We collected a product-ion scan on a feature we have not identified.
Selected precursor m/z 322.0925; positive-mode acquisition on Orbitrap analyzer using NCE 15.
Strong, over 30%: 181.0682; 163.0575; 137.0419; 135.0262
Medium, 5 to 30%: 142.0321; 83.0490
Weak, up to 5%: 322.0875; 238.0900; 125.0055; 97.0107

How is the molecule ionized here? [M+H]+
Neutral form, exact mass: 321.0857
Calculated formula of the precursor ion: C16H20NO2S2+
Peak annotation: 181.0682 C10H13OS+; 163.0575 C10H11S+; 142.0321 C6H8NOS+; 137.0419 C8H9S+; 135.0262 C8H7S+
Any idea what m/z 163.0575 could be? C10H11S+
Name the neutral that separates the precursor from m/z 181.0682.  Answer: C6H7NOS
Which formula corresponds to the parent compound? C16H19NO2S2
From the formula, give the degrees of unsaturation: 8
Groups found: amide; thiophene
Report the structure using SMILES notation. Cc1csc(C(=O)NC(c2cccs2)C2CCOCC2)c1
